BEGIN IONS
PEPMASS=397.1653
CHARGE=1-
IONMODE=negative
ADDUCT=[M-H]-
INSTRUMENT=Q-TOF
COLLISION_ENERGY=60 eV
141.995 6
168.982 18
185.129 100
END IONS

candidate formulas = C18H27ClN4O4 (+1.2 ppm), C16H24ClFN8O (-5.0 ppm), C16H26ClF3N4O2 (+7.4 ppm); 112 CHNOPSFCl formulas within 10 ppm
formula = C18H27ClN4O4
smiles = CC(C)Oc1ncc(Cl)cc1NC(=O)N1CCCC(N(C)CC(=O)O)CC1
